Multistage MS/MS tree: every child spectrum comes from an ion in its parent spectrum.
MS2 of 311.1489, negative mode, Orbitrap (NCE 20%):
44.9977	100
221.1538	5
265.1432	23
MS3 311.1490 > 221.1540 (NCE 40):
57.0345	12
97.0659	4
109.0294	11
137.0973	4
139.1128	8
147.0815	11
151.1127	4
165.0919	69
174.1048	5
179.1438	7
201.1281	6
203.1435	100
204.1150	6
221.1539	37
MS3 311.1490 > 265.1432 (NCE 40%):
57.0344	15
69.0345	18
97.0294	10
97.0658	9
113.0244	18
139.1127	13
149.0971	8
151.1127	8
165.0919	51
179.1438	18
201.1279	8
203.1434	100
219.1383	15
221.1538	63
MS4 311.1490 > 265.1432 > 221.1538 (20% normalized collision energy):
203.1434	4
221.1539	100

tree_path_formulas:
C16H23O6- -(C2H2O4)-> C14H21O2-
C16H23O6- -(CH2O2)-> C15H21O4- -(CO2)-> C14H21O2-
By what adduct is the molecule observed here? [M+HCOO]-. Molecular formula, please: C15H22O4. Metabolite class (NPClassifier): Terpenoids / Sesquiterpenoids. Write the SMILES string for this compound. CC1(C)CC2C(O)C3=C(CC(C)(O)C2C1)C(=O)OC3. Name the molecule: 5,9-dihydroxy-5,7,7-trimethyl-4,5a,6,8,8a,9-hexahydro-1H-azuleno[5,6-c]furan-3-one.
